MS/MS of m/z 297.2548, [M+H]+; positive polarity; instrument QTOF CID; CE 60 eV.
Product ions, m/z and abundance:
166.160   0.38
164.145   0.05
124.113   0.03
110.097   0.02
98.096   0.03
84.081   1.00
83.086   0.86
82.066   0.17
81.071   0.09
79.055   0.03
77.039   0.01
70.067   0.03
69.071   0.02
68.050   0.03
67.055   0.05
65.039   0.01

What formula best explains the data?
C17H32N2O2
Functional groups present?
alcohol, secondary amine, tertiary amine, piperidine
SMILES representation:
CC1OCCC1(O)CNC1CCN(C2CCCCC2)CC1
